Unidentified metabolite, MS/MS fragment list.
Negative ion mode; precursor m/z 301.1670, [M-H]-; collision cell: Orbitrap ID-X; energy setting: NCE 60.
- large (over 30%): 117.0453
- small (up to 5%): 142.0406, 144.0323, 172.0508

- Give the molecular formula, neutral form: C16H22N4O2
- Can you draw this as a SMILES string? COCC1(CNC(=O)c2c[nH]c3ncccc23)CCNCC1
- Identify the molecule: N-{[4-(methoxymethyl)piperidin-4-yl]methyl}-1H-pyrrolo[2,3-b]pyridine-3-carboxamide
